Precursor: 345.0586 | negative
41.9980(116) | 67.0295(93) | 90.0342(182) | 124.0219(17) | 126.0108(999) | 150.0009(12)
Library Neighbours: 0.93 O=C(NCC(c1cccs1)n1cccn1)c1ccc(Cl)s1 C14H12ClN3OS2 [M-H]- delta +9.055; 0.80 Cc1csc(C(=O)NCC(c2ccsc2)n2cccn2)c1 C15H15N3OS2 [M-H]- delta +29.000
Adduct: [M-H]-
Neutral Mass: 346.0655
Candidate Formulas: C9H14F4N6S2 (+0.4 ppm), C16H15ClN4OS (+1.1 ppm), C15H13F3O6 (-1.6 ppm), C18H12F2O5 (+1.7 ppm), C8H13F3N6O4S (-3.6 ppm); 59 CHNOPSFCl formulas within 5 ppm
Formula: C16H15ClN4OS
Fragments: 90.0342 C6H4N-, 67.0295 C3H3N2-, 41.9980 CNO-
Smiles: s1ccc(C(CNC(=O)Nc2ccccc2Cl)n2cccn2)c1
Instrument: Orbitrap ID-X
Collision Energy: NCE 60%
